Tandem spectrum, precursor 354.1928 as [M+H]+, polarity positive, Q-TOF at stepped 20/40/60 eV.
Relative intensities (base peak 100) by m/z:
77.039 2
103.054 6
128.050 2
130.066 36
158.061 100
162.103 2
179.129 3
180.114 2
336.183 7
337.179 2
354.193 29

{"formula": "C19H23N5O2", "smiles": "Cn1ccc2ccc(C(=O)NCC3CC(c4nncn4C)CC3O)cc21"}
